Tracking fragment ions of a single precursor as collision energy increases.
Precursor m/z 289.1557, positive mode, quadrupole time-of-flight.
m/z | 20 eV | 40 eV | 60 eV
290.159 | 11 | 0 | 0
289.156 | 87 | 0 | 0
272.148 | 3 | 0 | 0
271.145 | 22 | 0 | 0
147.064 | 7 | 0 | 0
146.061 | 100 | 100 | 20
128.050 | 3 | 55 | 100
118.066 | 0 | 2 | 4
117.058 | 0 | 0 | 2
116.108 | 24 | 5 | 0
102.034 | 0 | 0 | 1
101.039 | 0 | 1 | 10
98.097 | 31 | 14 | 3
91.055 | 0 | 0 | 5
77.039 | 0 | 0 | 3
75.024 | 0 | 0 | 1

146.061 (C9H8NO+) rules the low-energy spectrum, and 128.050 (C9H6N+) rules the high-energy one.
1. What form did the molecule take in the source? [M+H]+
2. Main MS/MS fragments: 271.145 C16H19N2O2+, 146.061 C9H8NO+, 128.050 C9H6N+, 116.108 C6H14NO+, 98.097 C6H12N+
3. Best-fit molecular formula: C16H20N2O3
4. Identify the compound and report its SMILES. CC1CN(C(=O)C2CC(=O)Nc3ccccc32)CCC1O
5. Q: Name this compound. 4-(4-hydroxy-3-methylpiperidine-1-carbonyl)-1,2,3,4-tetrahydroquinolin-2-one
